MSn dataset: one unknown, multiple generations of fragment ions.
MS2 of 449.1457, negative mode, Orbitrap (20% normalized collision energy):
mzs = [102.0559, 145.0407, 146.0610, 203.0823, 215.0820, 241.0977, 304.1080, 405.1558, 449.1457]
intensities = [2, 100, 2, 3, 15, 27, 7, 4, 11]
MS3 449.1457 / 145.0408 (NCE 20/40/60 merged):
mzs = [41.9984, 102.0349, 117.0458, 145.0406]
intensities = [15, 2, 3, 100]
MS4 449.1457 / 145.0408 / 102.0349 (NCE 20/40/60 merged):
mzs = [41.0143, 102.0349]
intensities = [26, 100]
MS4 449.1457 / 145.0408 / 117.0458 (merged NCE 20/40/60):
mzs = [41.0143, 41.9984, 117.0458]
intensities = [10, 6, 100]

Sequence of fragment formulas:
C23H21N4O6-, minus C15H16N2O5 gives C8H5N2O-, minus CHNO gives C7H4N-
C23H21N4O6-, minus C15H16N2O5 gives C8H5N2O-, minus CO gives C7H5N2-
{"adduct": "[M-H]-", "formula": "C23H22N4O6", "class": "Diazanaphthalenes / Benzodiazines", "smiles": "CC1(C)C(=O)N2c3ccccc3C(O)(CC(C(=O)O)n3cnc4ccccc4c3=O)C2N1O"}
